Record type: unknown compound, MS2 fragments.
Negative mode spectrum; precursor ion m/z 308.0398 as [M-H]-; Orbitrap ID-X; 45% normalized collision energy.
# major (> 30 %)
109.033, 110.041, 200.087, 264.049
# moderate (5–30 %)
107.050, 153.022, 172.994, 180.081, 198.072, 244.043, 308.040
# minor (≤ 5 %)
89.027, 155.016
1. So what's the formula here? C14H12FNO4S
2. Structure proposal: Cc1cccc(S(=O)(=O)Nc2ccc(C(=O)O)c(F)c2)c1
